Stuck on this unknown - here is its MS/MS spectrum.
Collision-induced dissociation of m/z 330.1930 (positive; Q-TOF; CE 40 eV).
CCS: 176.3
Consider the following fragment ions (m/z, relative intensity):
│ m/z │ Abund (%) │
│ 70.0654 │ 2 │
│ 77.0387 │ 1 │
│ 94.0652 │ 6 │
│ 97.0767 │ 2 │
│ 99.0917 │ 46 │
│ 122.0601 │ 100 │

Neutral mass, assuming [M+H]+: 330.1930 - 1.0073 = 329.1857 Da.
Elemental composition C17H23N5O2 (+1.7 ppm, RDBE 9), picked from 26 formulas within 10 ppm.
Key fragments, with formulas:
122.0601 C7H8NO+, loss of C10H16N4O
99.0917 C5H11N2+, loss of C12H13N3O2
94.0652 C6H8N+, loss of C11H16N4O2
Compound: 2-(3-cyclopropyl-1,2,4-oxadiazol-5-yl)-4-(3,5-dimethyl-1H-pyrrole-2-carbonyl)-1-methylpiperazine. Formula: C17H23N5O2. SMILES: Cc1cc(C)c(C(=O)N2CCN(C)C(c3nc(C4CC4)no3)C2)[nH]1.
